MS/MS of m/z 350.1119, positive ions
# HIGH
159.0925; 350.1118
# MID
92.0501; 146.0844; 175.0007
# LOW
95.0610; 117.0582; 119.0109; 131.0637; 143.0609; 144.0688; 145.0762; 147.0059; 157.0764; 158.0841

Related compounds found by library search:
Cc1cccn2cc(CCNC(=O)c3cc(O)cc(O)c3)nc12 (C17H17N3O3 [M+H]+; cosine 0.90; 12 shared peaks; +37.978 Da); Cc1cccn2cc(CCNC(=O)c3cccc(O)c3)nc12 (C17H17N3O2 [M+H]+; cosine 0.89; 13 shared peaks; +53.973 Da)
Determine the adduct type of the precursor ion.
[M+H]+
Candidate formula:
C17H14F3N3O2
What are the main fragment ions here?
175.0007 C7H2F3O2+; 146.0844 C9H10N2+; 144.0688 C9H8N2+; 119.0109 C5H2F3+
What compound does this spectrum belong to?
2,4,5-trifluoro-3-hydroxy-N-(2-{8-methylimidazo[1,2-a]pyridin-2-yl}ethyl)benzamide
Candidate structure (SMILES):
Cc1cccn2cc(CCNC(=O)c3cc(F)c(F)c(O)c3F)nc12
MS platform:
Bruker timsTOF Pro 2
Which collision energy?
20/40/60 eV combined
Collision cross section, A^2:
176.8
